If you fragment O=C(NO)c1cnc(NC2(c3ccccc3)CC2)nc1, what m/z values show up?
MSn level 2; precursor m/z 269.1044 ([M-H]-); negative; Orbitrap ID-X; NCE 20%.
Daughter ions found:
57.9929  31 "CNO2-"
269.1035  100 "C14H13N4O2-"
